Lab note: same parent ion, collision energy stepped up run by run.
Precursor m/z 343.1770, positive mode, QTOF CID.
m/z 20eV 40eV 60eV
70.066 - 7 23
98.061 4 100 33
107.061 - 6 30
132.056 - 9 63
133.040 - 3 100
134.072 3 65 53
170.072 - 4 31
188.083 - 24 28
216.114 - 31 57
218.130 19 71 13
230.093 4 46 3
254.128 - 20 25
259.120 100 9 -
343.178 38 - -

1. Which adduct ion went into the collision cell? [M+H]+
2. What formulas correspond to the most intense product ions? 259.120 C13H15N4O2+, 254.128 C15H16N3O+, 230.093 C12H12N3O2+, 218.130 C12H16N3O+, 216.114 C12H14N3O+, 188.083 C10H10N3O+, 170.072 C10H8N3+, 134.072 C7H8N3+
3. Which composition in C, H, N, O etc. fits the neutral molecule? C18H22N4O3
4. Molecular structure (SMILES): CC(C)(C)c1nc(-c2ccc(NC(=O)C3CCC(=O)NC3)cc2)no1
